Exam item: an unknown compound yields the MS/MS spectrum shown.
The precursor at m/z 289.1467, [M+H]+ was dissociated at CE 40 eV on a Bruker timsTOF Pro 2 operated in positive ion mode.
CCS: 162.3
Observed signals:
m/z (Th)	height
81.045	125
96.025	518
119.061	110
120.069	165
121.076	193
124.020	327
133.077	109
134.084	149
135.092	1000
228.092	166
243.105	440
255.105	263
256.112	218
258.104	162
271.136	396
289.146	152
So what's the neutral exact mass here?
288.1386
Proposed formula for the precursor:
C15H18FN4O+
Which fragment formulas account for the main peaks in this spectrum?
271.136 C15H16FN4+, 243.105 C13H12FN4+, 96.025 C5H3FN+
Q: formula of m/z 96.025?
C5H3FN+
Which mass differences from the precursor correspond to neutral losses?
H2O (water) to 271.136
What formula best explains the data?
C15H17FN4O
Total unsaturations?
9
Detected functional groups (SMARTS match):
amide; pyridine; imidazole; aryl fluoride
Propose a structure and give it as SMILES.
c1cc(C(=O)N(C)CC2CCn3ccnc3C2)ncc1F
Library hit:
5-fluoro-N-({5H,6H,7H,8H-imidazo[1,2-a]pyridin-7-yl}methyl)-N-methylpyridine-2-carboxamide
